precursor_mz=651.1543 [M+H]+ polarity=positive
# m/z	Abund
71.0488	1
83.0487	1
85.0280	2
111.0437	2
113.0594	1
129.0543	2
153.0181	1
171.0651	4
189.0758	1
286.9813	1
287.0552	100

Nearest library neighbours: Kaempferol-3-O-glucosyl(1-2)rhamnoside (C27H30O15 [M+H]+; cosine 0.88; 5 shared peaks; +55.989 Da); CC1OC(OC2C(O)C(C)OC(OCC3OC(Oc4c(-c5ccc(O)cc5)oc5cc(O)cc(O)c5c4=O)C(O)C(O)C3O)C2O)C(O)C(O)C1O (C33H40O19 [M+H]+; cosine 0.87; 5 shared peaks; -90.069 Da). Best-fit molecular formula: C29H30O17. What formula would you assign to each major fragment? 287.0552 C15H11O6+; 171.0651 C8H11O4+. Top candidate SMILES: CC(=O)OC1C(O)C(C)OC(OC2C(Oc3cc(O)c4c(=O)cc(-c5ccc(O)c(O)c5)oc4c3)OC(C(=O)O)C(O)C2O)C1O. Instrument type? Orbitrap ID-X. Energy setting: NCE 30%.
